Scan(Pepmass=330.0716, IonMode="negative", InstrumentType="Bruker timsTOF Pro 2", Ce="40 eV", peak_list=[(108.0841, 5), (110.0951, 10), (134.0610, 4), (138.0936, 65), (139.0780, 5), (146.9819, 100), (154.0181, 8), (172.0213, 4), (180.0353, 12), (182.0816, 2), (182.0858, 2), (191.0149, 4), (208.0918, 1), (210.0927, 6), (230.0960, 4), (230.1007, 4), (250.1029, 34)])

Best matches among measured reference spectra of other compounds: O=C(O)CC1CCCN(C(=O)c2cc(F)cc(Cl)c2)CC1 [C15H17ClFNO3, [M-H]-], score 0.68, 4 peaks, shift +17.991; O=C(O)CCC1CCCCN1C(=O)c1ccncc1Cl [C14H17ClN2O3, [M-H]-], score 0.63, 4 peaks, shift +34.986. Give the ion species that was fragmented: [M-H]-. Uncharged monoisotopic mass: 331.0787. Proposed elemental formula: C15H16ClF2NO3. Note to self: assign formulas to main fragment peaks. 250.1029 C14H14F2NO-; 146.9819 C6H2ClF2-. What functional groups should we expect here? carboxylic acid, amide, benzene ring, aryl fluoride, aryl chloride. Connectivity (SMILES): O=C(O)CC1CCCN(C(=O)c2cc(F)c(F)cc2Cl)CC1.
